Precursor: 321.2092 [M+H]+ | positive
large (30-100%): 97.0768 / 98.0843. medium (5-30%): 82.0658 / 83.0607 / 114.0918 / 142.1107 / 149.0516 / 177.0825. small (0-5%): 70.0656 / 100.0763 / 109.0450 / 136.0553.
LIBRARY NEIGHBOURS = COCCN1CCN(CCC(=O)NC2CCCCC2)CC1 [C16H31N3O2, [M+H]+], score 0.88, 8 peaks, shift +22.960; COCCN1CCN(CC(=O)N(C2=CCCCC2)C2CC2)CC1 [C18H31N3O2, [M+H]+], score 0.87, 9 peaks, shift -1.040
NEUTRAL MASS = 320.2012
CANDIDATE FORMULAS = C17H25FN4O (+2.1 ppm), C15H30FN2O2P (-3.0 ppm), C18H34Cl2 (-5.7 ppm), C12H25F5N4 (+6.2 ppm); 16 CHNOPSFCl formulas within 10 ppm
FORMULA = C17H25FN4O
FRAGMENTS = 177.0825 C10H10FN2+; 149.0516 C8H6FN2+; 142.1107 C7H14N2O+; 114.0918 C6H12NO+; 98.0843 C5H10N2+; 97.0768 C5H9N2+; 83.0607 C4H7N2+; 82.0658 C5H8N+
SMILES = CCn1c(CN2CCN(CCOC)CC2)nc2cc(F)ccc21
INSTRUMENT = Bruker timsTOF Pro 2
COLLISION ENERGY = 60 eV
CCS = 170.8
